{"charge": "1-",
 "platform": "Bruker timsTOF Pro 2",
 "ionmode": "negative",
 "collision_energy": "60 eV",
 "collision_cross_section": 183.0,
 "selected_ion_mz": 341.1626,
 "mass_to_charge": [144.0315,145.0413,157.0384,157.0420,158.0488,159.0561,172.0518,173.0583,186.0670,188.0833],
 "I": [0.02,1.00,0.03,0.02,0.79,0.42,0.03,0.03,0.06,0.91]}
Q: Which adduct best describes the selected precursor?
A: [M-H]-
Q: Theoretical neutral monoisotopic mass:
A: 342.1692
Q: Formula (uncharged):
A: C18H22N4O3
Q: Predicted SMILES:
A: CC(C)N1CC(C(=O)N(C)Cc2nc3ccccc3c(=O)[nH]2)CC1=O
